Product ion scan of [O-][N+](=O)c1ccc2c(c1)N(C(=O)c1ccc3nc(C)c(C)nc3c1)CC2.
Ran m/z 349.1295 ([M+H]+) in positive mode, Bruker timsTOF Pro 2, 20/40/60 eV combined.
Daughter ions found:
117.0577 0.03
130.0656 0.04
142.0533 0.04
157.0770 0.28
158.0845 0.43
185.0721 0.48
303.1379 0.02
349.1307 1.00
Collision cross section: 182.8
